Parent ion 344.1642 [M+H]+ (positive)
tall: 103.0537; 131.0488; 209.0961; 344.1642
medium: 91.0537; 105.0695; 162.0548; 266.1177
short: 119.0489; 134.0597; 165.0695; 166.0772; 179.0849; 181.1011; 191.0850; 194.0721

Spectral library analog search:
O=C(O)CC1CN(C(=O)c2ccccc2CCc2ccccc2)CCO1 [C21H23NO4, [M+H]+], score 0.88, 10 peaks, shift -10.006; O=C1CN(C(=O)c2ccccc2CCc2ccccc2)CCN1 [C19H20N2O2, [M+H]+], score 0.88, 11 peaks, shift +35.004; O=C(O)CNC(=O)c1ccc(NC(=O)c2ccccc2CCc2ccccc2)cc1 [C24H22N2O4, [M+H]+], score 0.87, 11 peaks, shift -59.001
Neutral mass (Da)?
343.1572
Suggest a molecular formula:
C23H21NO2
Are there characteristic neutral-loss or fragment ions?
91.0537 = benzyl/tropylium
What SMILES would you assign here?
CC(=O)c1cccc(NC(=O)c2ccccc2CCc2ccccc2)c1
Which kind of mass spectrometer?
Orbitrap ID-X
Energy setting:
stepped or merged NCE 20/30/60
